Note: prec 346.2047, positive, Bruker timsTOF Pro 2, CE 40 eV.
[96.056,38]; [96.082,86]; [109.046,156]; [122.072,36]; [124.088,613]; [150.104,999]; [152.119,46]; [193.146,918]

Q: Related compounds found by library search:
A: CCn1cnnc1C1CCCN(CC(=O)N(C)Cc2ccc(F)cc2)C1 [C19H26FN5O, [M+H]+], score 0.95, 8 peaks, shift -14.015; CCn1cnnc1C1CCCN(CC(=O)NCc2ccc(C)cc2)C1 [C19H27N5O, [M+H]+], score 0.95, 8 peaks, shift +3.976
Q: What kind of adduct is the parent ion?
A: [M+H]+
Q: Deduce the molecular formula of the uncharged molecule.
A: C18H24FN5O
Q: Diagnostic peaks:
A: 109.046 = fluorobenzyl
Q: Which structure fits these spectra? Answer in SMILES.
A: CCn1cnnc1C1CCCN(CC(=O)NCc2ccc(F)cc2)C1
